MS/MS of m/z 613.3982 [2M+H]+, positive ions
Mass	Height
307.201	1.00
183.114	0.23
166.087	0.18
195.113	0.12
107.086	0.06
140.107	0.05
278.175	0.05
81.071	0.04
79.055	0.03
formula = C17H26N2O3
precursor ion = C34H53N4O6+
groups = amide, alcohol, pyrrolidine
smiles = Cc1nc(CC(C)C)oc1C(=O)N1CCC(O)C12CCCC2
name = 1-[4-methyl-2-(2-methylpropyl)-1,3-oxazole-5-carbonyl]-1-azaspiro[4.4]nonan-4-ol
instrument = Bruker timsTOF Pro 2
collision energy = 60 eV
ccs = 254.4
